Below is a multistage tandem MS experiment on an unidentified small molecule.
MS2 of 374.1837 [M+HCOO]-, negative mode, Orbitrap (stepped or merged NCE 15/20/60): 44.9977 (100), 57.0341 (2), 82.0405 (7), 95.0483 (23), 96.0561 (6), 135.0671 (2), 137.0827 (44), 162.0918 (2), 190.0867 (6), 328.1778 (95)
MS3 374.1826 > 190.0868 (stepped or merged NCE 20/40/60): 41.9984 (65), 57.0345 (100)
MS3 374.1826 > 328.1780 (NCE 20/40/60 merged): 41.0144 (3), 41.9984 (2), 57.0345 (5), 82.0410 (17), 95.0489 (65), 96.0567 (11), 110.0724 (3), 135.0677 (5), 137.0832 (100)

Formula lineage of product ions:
C18H24N5O4- -(C7H12N4O2)-> C11H12NO2-
C18H24N5O4- -(CH2O2)-> C17H22N5O2-
1. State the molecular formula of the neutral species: C17H23N5O2
2. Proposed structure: c1cc(CNC(=O)N2CCn3nc(C)nc3C2)ccc1C(C)(C)O
